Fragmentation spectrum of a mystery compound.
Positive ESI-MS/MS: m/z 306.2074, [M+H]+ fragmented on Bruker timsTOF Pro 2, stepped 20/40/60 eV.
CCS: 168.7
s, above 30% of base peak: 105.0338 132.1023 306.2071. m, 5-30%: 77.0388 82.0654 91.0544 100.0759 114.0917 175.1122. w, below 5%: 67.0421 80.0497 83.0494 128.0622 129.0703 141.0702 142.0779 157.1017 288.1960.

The [M+H]+ assignment implies a neutral mass of 306.2074 - 1.0073 = 305.2001 Da.
Mass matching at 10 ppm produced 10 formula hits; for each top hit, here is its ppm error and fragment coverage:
C15H28FNO4 -0.4 ppm, 57%
C18H27NO3 +3.4 ppm, 99%
C12H28N5O2P +6.8 ppm, 60%
C15H31NO3S -7.7 ppm, 57%
C11H24FN7O2 +8.4 ppm, 66%
Formula C18H27NO3 matches the most product ion signal (+3.4 ppm, 6 rings plus double bonds).
Fragment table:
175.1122 C12H15O+, loss of C6H13NO2
157.1017 C12H13+, loss of C6H15NO3
132.1023 C6H14NO2+, loss of C12H14O
114.0917 C6H12NO+, loss of C12H16O2
100.0759 C5H10NO+, loss of C13H18O2
82.0654 C5H8N+, loss of C13H20O3
77.0388 C6H5+, loss of C12H23NO3; phenyl
What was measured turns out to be COC1CC(CO)N(C(=O)CCC(C)(C)c2ccccc2)C1, i.e. C18H27NO3.
